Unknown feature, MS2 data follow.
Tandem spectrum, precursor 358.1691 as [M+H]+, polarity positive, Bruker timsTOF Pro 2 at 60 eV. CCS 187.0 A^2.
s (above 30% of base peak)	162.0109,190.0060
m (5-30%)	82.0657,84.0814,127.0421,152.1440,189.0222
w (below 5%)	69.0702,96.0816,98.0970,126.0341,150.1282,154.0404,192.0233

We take [M+H]+, so the intact neutral weighs 358.1691 - 1.0073 = 357.1618 Da.
How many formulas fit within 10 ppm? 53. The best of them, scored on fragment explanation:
C18H23N5OS -1.4 ppm, 50%
C13H23F4N5S +2.2 ppm, 52%
C20H24ClN3O +2.9 ppm, 91%
C19H24N3O2P +3.4 ppm, 91%
C18H20FN5O2 +4.8 ppm, 56%
The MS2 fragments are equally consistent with C20H24ClN3O and with C19H24N3O2P; C20H24ClN3O is the formula (+2.9 ppm, RDBE 10).
Consistent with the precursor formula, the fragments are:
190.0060 C10H5ClNO+, loss of C10H20N2
189.0222 C10H6ClN2+, loss of C10H19NO
162.0109 C9H5ClN+, loss of C11H20N2O
152.1440 C10H18N+, loss of C10H7ClN2O
84.0814 C5H10N+, loss of C15H15ClN2O; tetrahydropyridinium (piperidine type)
Fragment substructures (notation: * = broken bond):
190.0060 *C(=O)c1cc(Cl)cc2cccnc12
162.0109 *c1cc(Cl)cc2cccnc12
152.1440 *C1CCN(C2CCCC2)CC1
Formula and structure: C20H24ClN3O; c1(Cl)cc(C(=O)NC2CCN(C3CCCC3)CC2)c2ncccc2c1
Isomers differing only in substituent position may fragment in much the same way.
